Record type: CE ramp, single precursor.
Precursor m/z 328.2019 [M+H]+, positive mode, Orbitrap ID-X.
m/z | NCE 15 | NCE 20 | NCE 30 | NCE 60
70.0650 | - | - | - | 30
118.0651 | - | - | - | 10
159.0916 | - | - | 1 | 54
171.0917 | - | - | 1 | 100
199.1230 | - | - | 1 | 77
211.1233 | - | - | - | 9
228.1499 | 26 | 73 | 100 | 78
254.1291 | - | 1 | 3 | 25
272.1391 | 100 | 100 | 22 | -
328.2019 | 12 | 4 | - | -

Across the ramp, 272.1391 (C15H18N3O2+) is the base peak at the low end and 171.0917 (C11H11N2+) at the high end.
fragments	272.1391 C15H18N3O2+, 254.1291 C15H16N3O+, 228.1499 C14H18N3+, 199.1230 C13H15N2+, 171.0917 C11H11N2+, 159.0916 C10H11N2+, 118.0651 C8H8N+, 70.0650 C4H8N+
formula	C19H25N3O2
smiles	C(C)(C)(C)OC(=O)N1CCCC(c2ncc(-c3ccccc3)[nH]2)C1
name	tert-Butyl 3-(4-phenyl-1H-imidazol-2-yl)piperidine-1-carboxylate
